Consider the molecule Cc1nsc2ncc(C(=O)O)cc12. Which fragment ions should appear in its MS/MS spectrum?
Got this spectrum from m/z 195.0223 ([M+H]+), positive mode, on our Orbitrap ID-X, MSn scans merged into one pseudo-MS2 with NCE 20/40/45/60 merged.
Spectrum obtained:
m/z 64.0181 I 3 | m/z 68.0129 I 3 | m/z 70.9948 I 10 |
m/z 80.9792 I 3 | m/z 82.9949 I 8 | m/z 84.9741 I 10 |
m/z 96.0443 I 2 | m/z 98.0058 I 3 | m/z 98.9898 I 4 |
m/z 110.0057 I 17 | m/z 122.0058 I 2 | m/z 126.0006 I 4 |
m/z 128.0163 I 9 | m/z 144.0112 I 5 | m/z 149.0167 I 6 |
m/z 151.0323 I 21 | m/z 167.0272 I 80 | m/z 168.0112 I 3 |
m/z 195.0221 I 100
